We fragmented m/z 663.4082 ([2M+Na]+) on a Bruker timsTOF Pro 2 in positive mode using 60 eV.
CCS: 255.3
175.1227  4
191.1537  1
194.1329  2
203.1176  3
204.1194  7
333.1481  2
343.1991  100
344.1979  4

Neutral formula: C18H28N2O3. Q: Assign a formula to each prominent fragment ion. 343.1991 C18H28N2NaO3+; 175.1227 C11H15N2+. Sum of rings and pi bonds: 6. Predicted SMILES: COc1c(C)cnc(CN(C)C(=O)CCC2CCOCC2)c1C. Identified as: N-[(4-methoxy-3,5-dimethylpyridin-2-yl)methyl]-N-methyl-3-(oxan-4-yl)propanamide.
